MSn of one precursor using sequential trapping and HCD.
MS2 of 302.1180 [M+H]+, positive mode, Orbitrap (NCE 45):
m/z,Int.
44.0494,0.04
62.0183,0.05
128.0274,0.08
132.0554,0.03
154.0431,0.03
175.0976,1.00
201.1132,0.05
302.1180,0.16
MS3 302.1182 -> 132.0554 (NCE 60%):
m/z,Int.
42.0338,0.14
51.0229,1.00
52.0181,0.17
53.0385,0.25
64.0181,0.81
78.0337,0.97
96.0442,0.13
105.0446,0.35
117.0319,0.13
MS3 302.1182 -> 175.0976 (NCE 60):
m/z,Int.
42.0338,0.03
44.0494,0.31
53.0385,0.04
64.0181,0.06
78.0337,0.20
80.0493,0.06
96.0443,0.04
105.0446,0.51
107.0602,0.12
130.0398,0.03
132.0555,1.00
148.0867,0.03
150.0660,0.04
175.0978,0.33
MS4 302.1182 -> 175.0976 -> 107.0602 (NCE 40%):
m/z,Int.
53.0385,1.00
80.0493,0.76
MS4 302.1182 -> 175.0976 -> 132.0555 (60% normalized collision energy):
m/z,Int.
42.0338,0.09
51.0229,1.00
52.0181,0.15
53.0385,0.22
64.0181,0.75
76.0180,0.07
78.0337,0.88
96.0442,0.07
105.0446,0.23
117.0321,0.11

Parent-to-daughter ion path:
C13H16N7S+ -(C6H10N4S)-> C7H6N3+
C13H16N7S+ -(C4H5N3S)-> C9H11N4+ -(C2H5N)-> C7H6N3+
Question: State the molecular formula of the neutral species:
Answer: C13H15N7S
Question: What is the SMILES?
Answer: Cn1ccc2c(N3CCN(c4cnsn4)CC3)ncnc21
